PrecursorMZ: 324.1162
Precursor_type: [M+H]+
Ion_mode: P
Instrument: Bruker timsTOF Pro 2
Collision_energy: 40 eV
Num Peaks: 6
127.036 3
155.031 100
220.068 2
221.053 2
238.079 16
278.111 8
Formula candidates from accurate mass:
C15H15F2N3O3 (+2.4 ppm), C12H22ClF4NS (-2.6 ppm), C15H15F6N (-6.0 ppm), C10H21F4N3S2 (-7.4 ppm); 55 CHNOPSFCl formulas within 10 ppm
Neutral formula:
C15H15F2N3O3
Peak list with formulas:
278.111 C14H14F2N3O+, 238.079 C11H10F2N3O+, 155.031 C8H5F2O+
What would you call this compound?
2-[4-(2,5-difluoro-4-methylbenzamido)-1H-pyrazol-1-yl]-2-methylpropanoic acid
In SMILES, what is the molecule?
Cc1cc(F)c(C(=O)Nc2cnn(C(C)(C)C(=O)O)c2)cc1F
